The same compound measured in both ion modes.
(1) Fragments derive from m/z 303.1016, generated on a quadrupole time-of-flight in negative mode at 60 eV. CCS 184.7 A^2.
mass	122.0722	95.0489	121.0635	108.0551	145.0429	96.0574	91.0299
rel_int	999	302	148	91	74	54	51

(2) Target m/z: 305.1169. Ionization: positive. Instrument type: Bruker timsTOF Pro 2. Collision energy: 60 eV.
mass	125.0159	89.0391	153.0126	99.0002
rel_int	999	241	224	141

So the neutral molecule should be 304.1089 from 303.1016 as [M-H]-, 304.1096 from 305.1169 as [M+H]+.
formula	C15H17ClN4O
fragments	from the [M-H]- precursor, 122.0722 C6H8N3-; 108.0551 C5H6N3-; 96.0574 C4H6N3-; 91.0299 C5H3N2-
smiles	c1(C)cc(C(=O)N2CCC(c3n[nH]c(C)n3)C2)ccc1Cl
